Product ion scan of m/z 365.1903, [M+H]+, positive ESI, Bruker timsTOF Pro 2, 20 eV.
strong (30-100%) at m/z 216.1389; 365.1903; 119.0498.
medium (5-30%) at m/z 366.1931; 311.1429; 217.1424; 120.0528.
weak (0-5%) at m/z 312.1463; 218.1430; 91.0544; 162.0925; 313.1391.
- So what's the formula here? C19H28N2O3S
- Substructures: amide; sulfonamide; benzene ring
- Propose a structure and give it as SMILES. Cc1cccc(C(=O)N2CCCC(N(C3CCC3)S(C)(=O)=O)CC2)c1
